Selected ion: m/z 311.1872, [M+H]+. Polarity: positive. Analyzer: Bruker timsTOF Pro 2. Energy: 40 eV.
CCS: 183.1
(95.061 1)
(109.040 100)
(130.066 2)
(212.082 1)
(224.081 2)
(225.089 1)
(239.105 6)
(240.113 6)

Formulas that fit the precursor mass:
C10H24ClFN8 (+0.9 ppm), C18H22N4O (+1.8 ppm), C8H23FN10S (-4.1 ppm), C13H22F4N4 (+6.0 ppm); 24 CHNOPSFCl formulas within 10 ppm
Chemical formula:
C18H22N4O
Key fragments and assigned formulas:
240.113 C14H14N3O+; 239.105 C14H13N3O+; 109.040 C5H5N2O+
What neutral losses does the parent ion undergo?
C4H9N (pyrrolidine) to 240.113
SMILES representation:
Cn1cc(C(=O)N2CCc3c(CN4CCCC4)cccc32)cn1
